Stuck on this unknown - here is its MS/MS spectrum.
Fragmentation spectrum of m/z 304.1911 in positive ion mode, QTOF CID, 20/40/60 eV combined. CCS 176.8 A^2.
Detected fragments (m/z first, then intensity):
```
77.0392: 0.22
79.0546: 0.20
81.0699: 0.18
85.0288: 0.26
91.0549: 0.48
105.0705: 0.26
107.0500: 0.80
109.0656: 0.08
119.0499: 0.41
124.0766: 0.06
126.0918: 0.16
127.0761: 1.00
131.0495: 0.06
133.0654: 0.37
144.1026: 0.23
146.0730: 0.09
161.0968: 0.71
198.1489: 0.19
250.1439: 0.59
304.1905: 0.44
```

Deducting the [M+H]+ adduct from the precursor gives 304.1911 - 1.0073 = 303.1838 Da.
Note: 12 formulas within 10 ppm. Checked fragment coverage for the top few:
C11H25N7OS -1.0 ppm, 61%
C18H25NO3 +1.3 ppm, 100%
C12H26N5O2P +4.7 ppm, 76%
C11H22FN7O2 +6.3 ppm, 76%
Selected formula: C18H25NO3 (error +1.3 ppm, RDBE 7).
Going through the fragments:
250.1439 C14H20NO3+, loss of C4H6
161.0968 C11H13O+, loss of C7H13NO2
133.0654 C9H9O+, loss of C9H17NO2
127.0761 C7H11O2+, loss of C11H15NO
119.0499 C8H7O+, loss of C10H19NO2
107.0500 C7H7O+, loss of C11H19NO2
91.0549 C7H7+, loss of C11H19NO3; benzyl/tropylium
Give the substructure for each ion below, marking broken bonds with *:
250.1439 *Oc1ccccc1CNC(=O)CCC1CCCO1
161.0968 *Cc1ccccc1OCC1CC1
127.0761 *C(=O)CCC1CCCO1
119.0499 *COc1ccccc1C*
Our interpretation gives N-{[2-(cyclopropylmethoxy)phenyl]methyl}-3-(oxolan-2-yl)propanamide (C18H25NO3): O=C(CCC1CCCO1)NCc1ccccc1OCC1CC1
